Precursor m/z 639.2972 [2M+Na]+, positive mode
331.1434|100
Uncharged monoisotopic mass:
308.1536
What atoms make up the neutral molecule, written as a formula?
C16H21FN2O3
Which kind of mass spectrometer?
Bruker timsTOF Pro 2
Which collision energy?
20/40/60 eV combined
Collision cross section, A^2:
273.4
